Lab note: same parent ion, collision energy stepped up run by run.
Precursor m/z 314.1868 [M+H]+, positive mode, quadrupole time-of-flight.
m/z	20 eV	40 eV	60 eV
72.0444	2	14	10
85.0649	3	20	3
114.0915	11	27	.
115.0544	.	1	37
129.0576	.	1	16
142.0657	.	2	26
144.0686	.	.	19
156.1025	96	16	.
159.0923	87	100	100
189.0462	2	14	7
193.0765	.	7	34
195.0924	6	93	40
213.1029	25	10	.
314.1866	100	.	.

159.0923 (C10H11N2+) becomes the base peak at high energy, while 314.1866 (C18H24N3O2+) holds that role at low energy.
FRAGMENTS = 213.1029 C13H13N2O+; 195.0924 C13H11N2+; 193.0765 C13H9N2+; 159.0923 C10H11N2+; 156.1025 C8H14NO2+; 144.0686 C9H8N2+; 142.0657 C10H8N+; 129.0576 C9H7N+
FORMULA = C18H23N3O2
SMILES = c1ccc(NC(=O)CCNC(=O)C(C)(C)C)c2nc(C)ccc12
